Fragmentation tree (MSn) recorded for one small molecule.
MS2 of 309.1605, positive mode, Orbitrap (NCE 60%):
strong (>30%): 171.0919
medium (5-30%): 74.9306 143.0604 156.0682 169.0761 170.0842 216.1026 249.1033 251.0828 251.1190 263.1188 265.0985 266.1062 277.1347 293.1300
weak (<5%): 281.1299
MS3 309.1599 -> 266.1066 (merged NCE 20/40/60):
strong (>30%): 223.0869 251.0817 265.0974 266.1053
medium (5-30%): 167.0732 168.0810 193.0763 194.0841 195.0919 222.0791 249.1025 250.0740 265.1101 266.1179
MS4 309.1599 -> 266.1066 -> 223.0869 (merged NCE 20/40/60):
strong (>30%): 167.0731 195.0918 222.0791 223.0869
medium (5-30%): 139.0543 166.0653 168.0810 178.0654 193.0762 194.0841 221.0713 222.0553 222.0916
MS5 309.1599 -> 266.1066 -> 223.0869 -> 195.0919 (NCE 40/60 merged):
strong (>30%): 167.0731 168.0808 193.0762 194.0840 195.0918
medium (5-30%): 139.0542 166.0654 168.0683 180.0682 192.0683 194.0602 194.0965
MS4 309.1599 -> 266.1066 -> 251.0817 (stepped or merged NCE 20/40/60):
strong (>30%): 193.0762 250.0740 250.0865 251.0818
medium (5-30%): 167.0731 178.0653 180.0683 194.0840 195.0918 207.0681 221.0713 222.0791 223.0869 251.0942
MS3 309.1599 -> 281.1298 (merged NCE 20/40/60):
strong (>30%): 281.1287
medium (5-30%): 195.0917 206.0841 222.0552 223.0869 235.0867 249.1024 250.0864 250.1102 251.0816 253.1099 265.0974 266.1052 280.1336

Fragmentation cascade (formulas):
C19H21N2O2+ -(C3H7)-> C16H14N2O2+ -(C2H3O)-> C14H11N2O+ -(CO)-> C13H11N2+
C19H21N2O2+ -(C3H7)-> C16H14N2O2+ -(CH3)-> C15H11N2O2+
C19H21N2O2+ -(C2H4)-> C17H17N2O2+
ADDUCT: [M+H]+
FORMULA: C19H20N2O2
CLASS: Benzenoids > Benzene and substituted derivatives > Methoxybenzenes
NAME: Gts-21
SMILES: COc1ccc(C=C2CCCN=C2c2cccnc2)c(OC)c1
